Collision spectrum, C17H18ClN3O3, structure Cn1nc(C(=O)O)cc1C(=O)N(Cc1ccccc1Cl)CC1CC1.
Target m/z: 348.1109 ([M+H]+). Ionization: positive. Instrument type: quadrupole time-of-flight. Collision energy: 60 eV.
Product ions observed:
High (above 30% of base peak) | 125.016,109.040
Mid (5-30%) | 89.039
Low (below 5%) | 276.053,169.077,164.047,136.052,99.000,81.045
Ion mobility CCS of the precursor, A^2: 179.6
